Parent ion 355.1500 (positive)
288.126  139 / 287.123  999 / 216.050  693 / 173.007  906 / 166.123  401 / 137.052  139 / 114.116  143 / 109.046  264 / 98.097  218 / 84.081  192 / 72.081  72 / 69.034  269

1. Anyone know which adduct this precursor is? [M+H]+
2. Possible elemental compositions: C12H18F4N6O2 (0.0 ppm), C14H24F2N2O4S (+0.7 ppm), C15H17F3N6O (+3.2 ppm), C17H23FN2O3S (+3.9 ppm), C12H24ClFN6OS (+6.3 ppm); 74 CHNOPSFCl formulas within 10 ppm
3. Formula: C17H23FN2O3S
4. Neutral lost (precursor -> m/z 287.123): C4H4O
5. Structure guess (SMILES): Cc1cccc(F)c1S(=O)(=O)N1CCN(C(=O)C2CC2)CC1(C)C
6. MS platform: Bruker timsTOF Pro 2
7. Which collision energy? 40 eV
8. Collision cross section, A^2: 178.5
